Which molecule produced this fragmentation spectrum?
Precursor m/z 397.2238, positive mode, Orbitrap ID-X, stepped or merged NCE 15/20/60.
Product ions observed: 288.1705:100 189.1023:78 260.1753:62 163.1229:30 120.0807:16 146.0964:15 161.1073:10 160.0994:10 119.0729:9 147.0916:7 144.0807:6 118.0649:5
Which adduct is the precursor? [M+H]+
Formula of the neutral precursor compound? C22H28N4O3
Total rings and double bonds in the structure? 11
Inferred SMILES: CC(C)C(NC(=O)N1CCN(c2ccccc2)CC1)C(=O)Nc1ccc(O)cc1
